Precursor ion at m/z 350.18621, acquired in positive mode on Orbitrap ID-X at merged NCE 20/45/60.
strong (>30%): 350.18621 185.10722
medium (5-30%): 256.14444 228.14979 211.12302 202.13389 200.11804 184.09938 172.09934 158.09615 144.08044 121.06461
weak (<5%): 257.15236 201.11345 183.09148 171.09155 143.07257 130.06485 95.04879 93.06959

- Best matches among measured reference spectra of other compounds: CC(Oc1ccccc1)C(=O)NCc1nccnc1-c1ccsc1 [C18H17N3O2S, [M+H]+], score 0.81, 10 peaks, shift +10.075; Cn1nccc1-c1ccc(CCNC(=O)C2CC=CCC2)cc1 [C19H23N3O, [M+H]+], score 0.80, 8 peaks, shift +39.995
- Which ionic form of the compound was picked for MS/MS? [M+H]+
- So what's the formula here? C21H23N3O2
- Looking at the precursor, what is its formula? C21H24N3O2+
- Detected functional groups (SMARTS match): amide, benzene ring, pyrazole
- Identify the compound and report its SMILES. CC(Oc1ccccc1)C(=O)NCCc1ccc(-c2cnn(C)c2)cc1
